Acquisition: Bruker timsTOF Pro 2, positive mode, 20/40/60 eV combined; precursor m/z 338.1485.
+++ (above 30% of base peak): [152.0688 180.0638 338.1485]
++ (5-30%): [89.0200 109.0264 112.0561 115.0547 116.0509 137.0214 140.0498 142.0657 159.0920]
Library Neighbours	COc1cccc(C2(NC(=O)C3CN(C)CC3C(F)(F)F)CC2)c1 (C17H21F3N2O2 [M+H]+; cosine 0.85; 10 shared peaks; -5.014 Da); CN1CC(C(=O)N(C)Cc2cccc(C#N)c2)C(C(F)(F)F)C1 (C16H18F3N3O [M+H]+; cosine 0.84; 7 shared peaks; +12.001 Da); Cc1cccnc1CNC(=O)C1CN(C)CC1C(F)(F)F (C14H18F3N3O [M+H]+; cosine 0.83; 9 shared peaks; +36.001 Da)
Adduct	[M+H]+
Formula	C17H18F3N3O
Smiles	CN1CC(C(=O)NC2(c3cccc(C#N)c3)CC2)C(C(F)(F)F)C1
Name	(3S,4S)-N-[1-(3-cyanophenyl)cyclopropyl]-1-methyl-4-(trifluoromethyl)pyrrolidine-3-carboxamide
